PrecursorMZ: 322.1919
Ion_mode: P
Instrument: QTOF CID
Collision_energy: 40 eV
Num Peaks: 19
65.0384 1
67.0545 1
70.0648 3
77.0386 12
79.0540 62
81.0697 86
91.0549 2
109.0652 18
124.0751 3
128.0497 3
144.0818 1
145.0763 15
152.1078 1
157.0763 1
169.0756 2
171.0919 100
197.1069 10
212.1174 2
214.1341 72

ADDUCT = [M+H]+
FORMULA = C20H23N3O
SMILES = O=C(C1CC12CCC2)N1CCN(c2ccc3ccccc3n2)CC1
NAME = 2-(4-{spiro[2.3]hexane-1-carbonyl}piperazin-1-yl)quinoline
